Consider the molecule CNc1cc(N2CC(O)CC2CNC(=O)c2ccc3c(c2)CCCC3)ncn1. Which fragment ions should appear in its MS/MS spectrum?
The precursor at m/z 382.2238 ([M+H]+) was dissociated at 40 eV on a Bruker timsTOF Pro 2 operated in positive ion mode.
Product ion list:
382.2243 (I=10) [C21H28N5O2+];
364.2137 (I=3) [C21H26N5O+];
207.1245 (I=32) [C10H15N4O+];
189.1139 (I=17) [C10H13N4+];
167.0933 (I=5) [C7H11N4O+];
159.0810 (I=100) [C11H11O+];
131.0862 (I=6) [C10H11+];
125.0827 (I=5) [C5H9N4+];
91.0551 (I=3) [C7H7+]
